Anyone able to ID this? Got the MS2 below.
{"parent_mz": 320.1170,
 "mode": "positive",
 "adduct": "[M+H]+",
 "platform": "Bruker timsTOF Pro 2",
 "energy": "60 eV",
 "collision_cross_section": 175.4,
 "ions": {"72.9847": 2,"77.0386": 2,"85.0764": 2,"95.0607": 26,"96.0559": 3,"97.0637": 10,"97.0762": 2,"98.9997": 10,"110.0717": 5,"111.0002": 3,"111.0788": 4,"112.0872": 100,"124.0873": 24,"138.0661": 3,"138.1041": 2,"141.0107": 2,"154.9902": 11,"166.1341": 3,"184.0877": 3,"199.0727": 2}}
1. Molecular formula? C16H18ClN3O2
2. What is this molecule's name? 2-chloro-6-(cyclopropylmethoxy)-N-(3,4-dimethyl-1H-pyrazol-5-yl)benzamide
3. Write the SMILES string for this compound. Cc1n[nH]c(NC(=O)c2c(Cl)cccc2OCC2CC2)c1C
